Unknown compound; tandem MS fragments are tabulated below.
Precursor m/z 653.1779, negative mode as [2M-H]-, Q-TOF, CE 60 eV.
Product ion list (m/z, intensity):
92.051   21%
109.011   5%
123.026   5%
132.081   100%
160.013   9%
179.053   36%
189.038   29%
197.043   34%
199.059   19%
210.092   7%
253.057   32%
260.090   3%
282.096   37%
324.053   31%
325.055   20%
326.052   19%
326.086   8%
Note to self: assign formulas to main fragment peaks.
282.096 C17H16NOS-, 199.059 C13H11S-, 197.043 C13H9S-, 189.038 C11H9OS-, 132.081 C9H10N-
m/z 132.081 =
C9H10N-
Provide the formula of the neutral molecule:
C18H17NO3S
Hydrogen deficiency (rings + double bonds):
11
Structure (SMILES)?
Cc1ccc(C(=O)N2CC(C(=O)O)C2)c(Sc2ccccc2)c1
